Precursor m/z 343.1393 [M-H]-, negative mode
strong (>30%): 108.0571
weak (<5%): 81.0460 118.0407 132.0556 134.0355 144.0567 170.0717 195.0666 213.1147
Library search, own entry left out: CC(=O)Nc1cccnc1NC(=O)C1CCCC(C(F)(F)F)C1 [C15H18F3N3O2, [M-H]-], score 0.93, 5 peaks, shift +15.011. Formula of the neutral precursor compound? C15H19F3N4O2. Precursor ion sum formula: C15H18F3N4O2-. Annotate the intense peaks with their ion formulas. 213.1147 C12H13N4-; 132.0556 C7H6N3-; 118.0407 C6H4N3-; 108.0571 C5H6N3-. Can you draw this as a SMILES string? CC(=O)Nc1cccnc1NC(=O)C1CCN(CC(F)(F)F)CC1. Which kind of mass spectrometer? Bruker timsTOF Pro 2. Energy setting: 60 eV. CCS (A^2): 180.1.
